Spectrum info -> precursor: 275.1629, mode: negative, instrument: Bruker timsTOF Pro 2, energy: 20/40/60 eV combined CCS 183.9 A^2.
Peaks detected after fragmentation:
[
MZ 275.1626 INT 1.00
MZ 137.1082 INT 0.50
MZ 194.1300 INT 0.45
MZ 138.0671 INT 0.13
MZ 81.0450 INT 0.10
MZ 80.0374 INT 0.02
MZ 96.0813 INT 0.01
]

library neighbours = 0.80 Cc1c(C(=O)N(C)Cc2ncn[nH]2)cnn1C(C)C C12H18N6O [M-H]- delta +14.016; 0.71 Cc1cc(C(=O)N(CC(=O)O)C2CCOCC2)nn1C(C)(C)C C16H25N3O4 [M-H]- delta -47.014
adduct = [M-H]-
candidate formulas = C13H20N6O (+1.1 ppm), C13H28N2S2 (+2.8 ppm), C18H22F2 (+4.4 ppm), C17H24O3 (-8.6 ppm); 12 CHNOPSFCl formulas within 10 ppm
formula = C13H20N6O
name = 1-tert-butyl-N,3-dimethyl-N-[(4H-1,2,4-triazol-3-yl)methyl]-1H-pyrazole-4-carboxamide
smiles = c1(C(=O)N(C)Cc2nnc[nH]2)cn(C(C)(C)C)nc1C
